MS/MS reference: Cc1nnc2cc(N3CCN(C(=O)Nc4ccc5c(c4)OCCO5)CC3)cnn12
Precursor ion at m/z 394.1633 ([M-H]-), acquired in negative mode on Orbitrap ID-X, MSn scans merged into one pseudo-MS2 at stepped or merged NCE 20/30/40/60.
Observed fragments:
peak_list <- data.frame(mass_to_charge = c(50.0035, 51.0113, 65.0144, 77.0145, 91.0301, 95.0489, 120.0442, 121.0520, 133.0520, 161.0709, 163.0991, 190.1099, 217.1209),
  int = c(19, 9, 2, 13, 2, 4, 100, 10, 5, 3, 4, 18, 12))
